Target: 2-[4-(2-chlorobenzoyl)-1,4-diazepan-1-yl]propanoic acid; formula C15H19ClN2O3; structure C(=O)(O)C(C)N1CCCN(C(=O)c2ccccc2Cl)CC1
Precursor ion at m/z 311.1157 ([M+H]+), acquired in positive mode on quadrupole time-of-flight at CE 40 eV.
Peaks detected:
idx	mass	intensity [%]	assignment
1	111.000	14	C6H4Cl+
2	138.995	100	C7H4ClO+
3	196.053	3	C10H11ClNO+
4	208.053	8	C11H11ClNO+
